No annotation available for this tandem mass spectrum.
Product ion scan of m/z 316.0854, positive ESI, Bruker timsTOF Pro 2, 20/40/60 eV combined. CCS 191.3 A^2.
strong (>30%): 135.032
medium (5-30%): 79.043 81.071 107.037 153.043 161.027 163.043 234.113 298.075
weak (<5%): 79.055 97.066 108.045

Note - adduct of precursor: [M+H]+
So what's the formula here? C13H17NO6S
Identify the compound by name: 2-hydroxy-3-[(oxan-2-yl)methanesulfonamido]benzoic acid
Compound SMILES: O=C(O)c1cccc(NS(=O)(=O)CC2CCCCO2)c1O
